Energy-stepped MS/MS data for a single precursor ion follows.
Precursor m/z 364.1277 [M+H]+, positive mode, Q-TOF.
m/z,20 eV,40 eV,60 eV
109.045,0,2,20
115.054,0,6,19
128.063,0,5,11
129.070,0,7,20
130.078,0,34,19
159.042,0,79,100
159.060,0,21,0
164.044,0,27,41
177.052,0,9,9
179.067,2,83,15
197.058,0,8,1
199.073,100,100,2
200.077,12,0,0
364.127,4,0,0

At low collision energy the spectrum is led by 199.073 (C11H10F3+); at high energy, 159.042 (C8H6F3+) takes over.
{"fragments": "199.073 C11H10F3+, 179.067 C11H9F2+, 159.060 C11H8F+, 159.042 C8H6F3+, 129.070 C10H9+, 109.045 C7H6F+", "formula": "C18H16F3N3O2", "name": "[(S)-cyclopropyl[3-(trifluoromethyl)phenyl]methyl]({[3-(furan-2-yl)-1,2,4-oxadiazol-5-yl]methyl})amine", "smiles": "FC(F)(F)c1cccc(C(NCc2nc(-c3ccco3)no2)C2CC2)c1"}
